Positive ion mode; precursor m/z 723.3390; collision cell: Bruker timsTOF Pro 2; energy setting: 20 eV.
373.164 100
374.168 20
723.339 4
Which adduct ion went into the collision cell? [2M+Na]+
Enter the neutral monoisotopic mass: 350.1743
Top-ranked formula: C20H22N4O2
Determine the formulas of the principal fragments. 373.164 C20H22N4NaO2+
